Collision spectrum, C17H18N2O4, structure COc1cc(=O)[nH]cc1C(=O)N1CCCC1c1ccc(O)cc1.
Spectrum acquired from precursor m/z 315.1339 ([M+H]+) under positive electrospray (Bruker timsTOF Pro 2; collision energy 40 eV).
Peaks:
m/z 91.055/15 [C7H7+] 107.050/16 [C7H7O+] 108.046/9 [C6H6NO+] 119.086/13 [C9H11+] 124.040/9 [C6H6NO2+] 136.040/11 [C7H6NO2+] 138.019/9 [C6H4NO3+] 147.081/36 [C10H11O+] 152.035/100 [C7H6NO3+] 154.050/18 [C7H8NO3+] 162.092/34 [C10H12NO+]
